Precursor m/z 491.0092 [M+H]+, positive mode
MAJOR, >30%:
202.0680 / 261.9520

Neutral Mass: 490.0020
Formula: C21H19BrN2O3S2
Precursor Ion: C21H20BrN2O3S2+
Groups: amide; sulfonamide; benzene ring; aryl bromide
Smiles: CC(NS(=O)(=O)c1ccc(Br)cc1)C(=O)Nc1ccccc1Sc1ccccc1
Name: 2-{[(4-bromophenyl)sulfonyl]amino}-N-[2-(phenylsulfanyl)phenyl]propanamide
Instrument: Orbitrap ID-X
Collision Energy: NCE 20%
